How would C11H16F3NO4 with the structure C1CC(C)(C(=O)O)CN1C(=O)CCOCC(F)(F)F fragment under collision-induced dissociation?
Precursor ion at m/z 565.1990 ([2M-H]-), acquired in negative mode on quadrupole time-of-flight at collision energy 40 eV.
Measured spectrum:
<182.083, 100> [C9H12NO3-]  <128.071, 7> [C6H10NO2-]  <138.094, 7>  <138.092, 4> [C8H12NO-]  <99.006, 4> [C2H2F3O-]
CCS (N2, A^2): 223.5
